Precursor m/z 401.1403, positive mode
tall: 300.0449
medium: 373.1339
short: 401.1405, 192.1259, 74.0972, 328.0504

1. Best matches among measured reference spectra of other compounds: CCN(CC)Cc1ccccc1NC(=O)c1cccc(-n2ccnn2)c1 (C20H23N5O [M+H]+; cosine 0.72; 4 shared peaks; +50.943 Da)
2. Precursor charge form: [M+H]+
3. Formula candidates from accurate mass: C10H24F4N6O2S2 (-2.0 ppm), C18H20N6O3S (+3.2 ppm), C12H25ClN6O5S (+8.6 ppm), C12H24F4N2O6S (+9.8 ppm); 163 CHNOPSFCl formulas within 10 ppm
4. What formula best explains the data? C18H20N6O3S
5. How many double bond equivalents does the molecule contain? 12
6. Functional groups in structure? amide, aniline nitrogen, sulfonamide, benzene ring
7. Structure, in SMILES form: CCN(CC)C(=O)c1ccc(NS(=O)(=O)c2cccc(-n3cnnn3)c2)cc1
8. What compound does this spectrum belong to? N,N-diethyl-4-[3-(1H-1,2,3,4-tetrazol-1-yl)benzenesulfonamido]benzamide
9. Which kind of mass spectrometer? Bruker timsTOF Pro 2
10. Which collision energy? 20 eV
11. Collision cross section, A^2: 187.9
